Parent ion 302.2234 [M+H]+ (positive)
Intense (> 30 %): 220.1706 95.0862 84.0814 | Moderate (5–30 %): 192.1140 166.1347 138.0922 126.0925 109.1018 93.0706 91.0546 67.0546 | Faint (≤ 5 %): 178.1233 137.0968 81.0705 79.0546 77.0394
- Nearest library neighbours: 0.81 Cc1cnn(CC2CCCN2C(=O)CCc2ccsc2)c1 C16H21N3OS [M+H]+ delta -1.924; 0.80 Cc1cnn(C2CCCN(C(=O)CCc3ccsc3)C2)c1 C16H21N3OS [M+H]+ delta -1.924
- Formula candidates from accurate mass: C18H27N3O (+2.4 ppm), C8H25F2N9O (+3.7 ppm), C17H32ClNO (-3.7 ppm), C11H24FN9 (+7.5 ppm); 8 CHNOPSFCl formulas within 10 ppm
- Elemental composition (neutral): C18H27N3O
- What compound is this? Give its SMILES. Cc1cnn(CC2CCCN2C(=O)CC(C2CC2)C2CC2)c1
- Instrument: Bruker timsTOF Pro 2
- Which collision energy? 40 eV
- CCS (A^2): 176.3
